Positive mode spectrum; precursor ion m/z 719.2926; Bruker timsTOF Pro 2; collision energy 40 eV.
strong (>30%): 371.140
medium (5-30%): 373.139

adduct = [2M+Na]+
formula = C18H24N2O3S
precursor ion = C36H48N4NaO6S2+
